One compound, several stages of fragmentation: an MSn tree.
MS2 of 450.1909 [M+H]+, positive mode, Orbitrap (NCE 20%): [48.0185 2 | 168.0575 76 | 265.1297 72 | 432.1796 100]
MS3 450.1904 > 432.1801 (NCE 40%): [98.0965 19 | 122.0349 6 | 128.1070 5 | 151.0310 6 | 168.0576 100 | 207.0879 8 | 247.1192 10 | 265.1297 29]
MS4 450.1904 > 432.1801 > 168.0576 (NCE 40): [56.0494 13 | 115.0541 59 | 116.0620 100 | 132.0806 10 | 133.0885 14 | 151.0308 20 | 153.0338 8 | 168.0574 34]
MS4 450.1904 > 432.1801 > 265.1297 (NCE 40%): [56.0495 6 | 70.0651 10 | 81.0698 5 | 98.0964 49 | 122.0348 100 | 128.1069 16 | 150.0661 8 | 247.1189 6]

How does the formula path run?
C21H29ClN5O4+ -(H2O)-> C21H27ClN5O3+ -(C12H16N4O3)-> C9H11ClN+
C21H29ClN5O4+ -(H2O)-> C21H27ClN5O3+ -(C9H10ClN)-> C12H17N4O3+
Q: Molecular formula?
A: C21H28ClN5O4
Q: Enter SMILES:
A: C1C(C)OC(C)CN1C(=O)Cn1cc(NC(=O)NCC(C)(O)c2cccc(Cl)c2)cn1
